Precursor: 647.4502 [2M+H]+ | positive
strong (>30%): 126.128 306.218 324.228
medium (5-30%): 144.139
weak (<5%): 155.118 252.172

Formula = C17H29N3O3
Smiles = Cc1noc(C)c1CCCNC(=O)N1CC(C)(C)OC(C)(C)C1
Instrument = Bruker timsTOF Pro 2
Collision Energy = 40 eV
Ccs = 254.1
